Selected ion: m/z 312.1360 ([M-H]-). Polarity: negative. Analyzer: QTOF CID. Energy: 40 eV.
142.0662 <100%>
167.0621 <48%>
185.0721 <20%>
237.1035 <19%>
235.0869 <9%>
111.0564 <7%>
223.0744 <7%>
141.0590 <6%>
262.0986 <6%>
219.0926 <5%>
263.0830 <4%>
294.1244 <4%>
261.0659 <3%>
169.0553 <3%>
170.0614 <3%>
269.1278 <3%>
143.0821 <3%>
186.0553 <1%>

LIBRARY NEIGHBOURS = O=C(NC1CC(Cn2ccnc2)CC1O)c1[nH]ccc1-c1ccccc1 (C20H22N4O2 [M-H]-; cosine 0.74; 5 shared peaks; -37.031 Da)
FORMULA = C17H19N3O3
FRAGMENTS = 262.0986 C16H12N3O-, 237.1035 C15H13N2O-, 235.0869 C15H11N2O-, 185.0721 C11H9N2O-, 167.0621 C11H7N2-, 142.0662 C10H8N-, 141.0590 C10H7N-, 111.0564 C5H7N2O-
SMILES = COC1CC(C(N)=O)N(C(=O)c2ccc(-c3ccccc3)[nH]2)C1
